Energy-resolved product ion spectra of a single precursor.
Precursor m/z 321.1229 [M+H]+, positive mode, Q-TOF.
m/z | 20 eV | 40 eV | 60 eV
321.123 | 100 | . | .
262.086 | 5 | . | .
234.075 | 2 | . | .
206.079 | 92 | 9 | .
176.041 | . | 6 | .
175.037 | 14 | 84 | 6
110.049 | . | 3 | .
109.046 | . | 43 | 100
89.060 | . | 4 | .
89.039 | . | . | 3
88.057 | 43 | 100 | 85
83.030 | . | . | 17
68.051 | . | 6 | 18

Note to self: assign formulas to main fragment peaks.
206.079 C9H11F3NO+; 88.057 C4H7FN+; 68.051 C4H6N+
Candidate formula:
C14H16F4N2O2
Enter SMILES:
FC(F)(F)Oc1ccccc1CN(C)C(=O)C1CC(F)CN1
